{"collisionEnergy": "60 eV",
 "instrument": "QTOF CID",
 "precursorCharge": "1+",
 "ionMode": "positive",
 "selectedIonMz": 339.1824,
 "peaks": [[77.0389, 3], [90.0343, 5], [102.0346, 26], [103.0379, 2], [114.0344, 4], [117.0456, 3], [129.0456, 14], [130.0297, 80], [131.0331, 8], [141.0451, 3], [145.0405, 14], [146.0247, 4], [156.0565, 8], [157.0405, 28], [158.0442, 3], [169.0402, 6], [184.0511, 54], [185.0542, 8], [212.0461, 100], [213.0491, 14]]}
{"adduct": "[M+H]+", "formula": "C19H22N4O2", "smiles": "c1(C(=O)N(CC2CC2C)C(C)C)c[nH]n2c1nc(=O)c1ccccc12", "name": "N-[(2-methylcyclopropyl)methyl]-5-oxo-N-(propan-2-yl)-1H,5H-pyrazolo[1,5-a]quinazoline-3-carboxamide"}
